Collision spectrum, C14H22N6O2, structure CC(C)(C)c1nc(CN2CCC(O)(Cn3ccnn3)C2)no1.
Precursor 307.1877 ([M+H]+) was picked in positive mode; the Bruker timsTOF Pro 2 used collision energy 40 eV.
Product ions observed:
82.0659	24	C5H8N+
84.0450	12	C4H6NO+
85.0526	7
94.0657	6	C6H8N+
95.0732	9	C6H9N+
96.0814	100	C6H10N+
98.0605	19	C5H8NO+
106.0654	5
112.0763	60	C6H10NO+
153.1026	5	C8H13N2O+
163.0982	16	C8H11N4+
181.1087	66	C8H13N4O+
220.1449	7	C12H18N3O+
